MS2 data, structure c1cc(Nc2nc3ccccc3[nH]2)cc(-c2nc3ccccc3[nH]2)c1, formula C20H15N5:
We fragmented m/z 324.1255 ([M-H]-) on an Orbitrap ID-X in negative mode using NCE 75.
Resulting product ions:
       mz Intensity
===================
 115.0296         3
 117.0452        17
 131.0482        25
 132.0560       100
 142.0404        13
 180.0685         8
 191.0606        12
 192.0684         8
 193.0764         5
 205.0636         7
 206.0715         4
 207.0793        12
 232.0746         5
 233.0824        12
 283.0982         8
 295.0980         3
 296.1056         3
 297.1136         5
 322.1089        18
 324.1245        19
